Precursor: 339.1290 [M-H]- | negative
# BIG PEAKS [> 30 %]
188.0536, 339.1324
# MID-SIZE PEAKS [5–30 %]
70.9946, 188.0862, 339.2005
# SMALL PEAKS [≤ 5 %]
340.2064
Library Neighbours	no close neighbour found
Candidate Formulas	C12H19F3N4O4 (+1.3 ppm), C18H20N4OS (+1.5 ppm), C12H23Cl2FN6 (+5.1 ppm), C10H18F6N4O2 (+8.5 ppm); 61 CHNOPSFCl formulas within 10 ppm
Formula	C18H20N4OS
Fragments	188.0536 C11H10NS-
Smiles	Cc1nc(Cc2ccccc2)sc1C(=O)NCCc1ccnn1C
Name	2-benzyl-4-methyl-N-[2-(1-methyl-1H-pyrazol-5-yl)ethyl]-1,3-thiazole-5-carboxamide
Instrument	Bruker timsTOF Pro 2
Collision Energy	20 eV
Ccs	211.7
